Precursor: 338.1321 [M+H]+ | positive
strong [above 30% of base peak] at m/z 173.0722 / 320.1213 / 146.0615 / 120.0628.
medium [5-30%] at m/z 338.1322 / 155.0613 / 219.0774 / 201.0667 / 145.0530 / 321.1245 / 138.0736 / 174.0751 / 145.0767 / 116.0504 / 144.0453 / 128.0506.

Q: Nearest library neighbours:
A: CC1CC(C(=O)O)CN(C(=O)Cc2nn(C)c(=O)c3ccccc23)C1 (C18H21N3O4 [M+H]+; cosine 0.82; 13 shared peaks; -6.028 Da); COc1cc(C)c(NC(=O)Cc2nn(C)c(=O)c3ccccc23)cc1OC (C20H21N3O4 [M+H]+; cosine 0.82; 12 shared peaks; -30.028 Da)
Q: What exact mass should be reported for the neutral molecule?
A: 337.1238
Q: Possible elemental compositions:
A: C16H17F2N3O3 (+3.0 ppm), C10H20ClN7O4 (-5.1 ppm), C16H20ClF4N (+8.3 ppm); 58 CHNOPSFCl formulas within 10 ppm
Q: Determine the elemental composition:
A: C16H17F2N3O3
Q: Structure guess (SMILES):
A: c1cccc2c(=O)n(C)nc(CC(=O)N3CC(F)(F)CC3CO)c12
Q: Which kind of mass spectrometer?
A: Bruker timsTOF Pro 2
Q: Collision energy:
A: stepped 20/40/60 eV
Q: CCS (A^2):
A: 175.2
